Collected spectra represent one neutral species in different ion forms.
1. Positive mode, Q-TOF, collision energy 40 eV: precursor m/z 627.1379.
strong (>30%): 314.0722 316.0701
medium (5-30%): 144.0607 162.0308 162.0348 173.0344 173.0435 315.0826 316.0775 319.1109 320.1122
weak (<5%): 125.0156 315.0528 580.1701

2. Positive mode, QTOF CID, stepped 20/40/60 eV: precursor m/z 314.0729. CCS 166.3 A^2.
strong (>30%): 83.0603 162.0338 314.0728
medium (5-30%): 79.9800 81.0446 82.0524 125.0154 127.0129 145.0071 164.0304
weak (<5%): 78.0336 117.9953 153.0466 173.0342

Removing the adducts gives 313.0653 from 627.1379 as [2M+H]+, 313.0656 from 314.0729 as [M+H]+.
Q: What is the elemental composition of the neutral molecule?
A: C13H16ClN3O2S
Q: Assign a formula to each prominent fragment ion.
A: from the [M+H]+ precursor, 145.0071 C4H5N2O2S+, 125.0154 C7H6Cl+, 83.0603 C4H7N2+, 81.0446 C4H5N2+, 79.9800 H2NO2S+
Q: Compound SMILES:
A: CCC(NS(=O)(=O)c1cnn(C)c1)c1cccc(Cl)c1
